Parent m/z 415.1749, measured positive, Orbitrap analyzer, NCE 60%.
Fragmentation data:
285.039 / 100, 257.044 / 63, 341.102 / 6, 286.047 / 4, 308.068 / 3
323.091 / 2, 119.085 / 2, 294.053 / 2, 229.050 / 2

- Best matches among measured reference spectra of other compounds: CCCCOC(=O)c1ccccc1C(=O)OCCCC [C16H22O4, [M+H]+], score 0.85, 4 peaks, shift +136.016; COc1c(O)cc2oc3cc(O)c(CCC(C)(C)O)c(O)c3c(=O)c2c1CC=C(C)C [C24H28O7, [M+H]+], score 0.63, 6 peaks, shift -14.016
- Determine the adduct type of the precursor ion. [M+H]+
- Deduce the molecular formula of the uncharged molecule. C23H26O7
- Chemical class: Organoheterocyclic compounds / Benzopyrans
- Tentative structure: CC(C)=CCc1c(O)cc2oc3cc(O)c(O)c(CCC(C)(C)O)c3c(=O)c2c1O
- What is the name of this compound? Garcinone C
- Organism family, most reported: Clusiaceae
